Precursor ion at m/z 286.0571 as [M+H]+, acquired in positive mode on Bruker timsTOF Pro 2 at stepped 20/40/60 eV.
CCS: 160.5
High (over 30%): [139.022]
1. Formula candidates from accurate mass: C8H12FNO9 (+0.8 ppm), C10H9F2N5OS (+0.8 ppm), C12H13ClFN3S (-1.6 ppm), C12H15NO3S2 (+1.7 ppm), C9H14ClF2N3OS (-5.6 ppm); 36 CHNOPSFCl formulas within 10 ppm
2. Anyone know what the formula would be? C12H15NO3S2
3. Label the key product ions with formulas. 139.022 C7H7OS+
4. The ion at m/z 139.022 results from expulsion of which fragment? C5H9NO2S
5. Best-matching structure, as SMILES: Cc1cc(C(=O)NC2(C(=O)O)CCSC2)sc1C
6. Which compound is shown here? 3-(4,5-dimethylthiophene-2-amido)thiolane-3-carboxylic acid
